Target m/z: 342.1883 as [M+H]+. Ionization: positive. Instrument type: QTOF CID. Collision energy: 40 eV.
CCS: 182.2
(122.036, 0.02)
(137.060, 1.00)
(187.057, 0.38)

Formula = C18H25F2NO3
Precursor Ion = C18H26F2NO3+
Fragments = 187.057 C9H9F2O2+; 137.060 C8H9O2+
Smiles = COc1cc(CN2CCOC3(CCCCC3)C2)ccc1OC(F)F
